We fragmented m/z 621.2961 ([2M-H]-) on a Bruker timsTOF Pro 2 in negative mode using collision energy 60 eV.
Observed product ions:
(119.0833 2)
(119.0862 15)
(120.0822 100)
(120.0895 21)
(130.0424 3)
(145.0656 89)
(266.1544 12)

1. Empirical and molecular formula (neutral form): C19H21NO3
2. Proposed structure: CCc1ccccc1CC(=O)Nc1cccc(C(C)C(=O)O)c1
